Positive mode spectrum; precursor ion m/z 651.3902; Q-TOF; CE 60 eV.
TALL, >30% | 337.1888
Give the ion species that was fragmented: [2M+Na]+
So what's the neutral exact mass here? 314.1994
Neutral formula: C19H26N2O2
Note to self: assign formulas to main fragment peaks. 337.1888 C19H26N2NaO2+
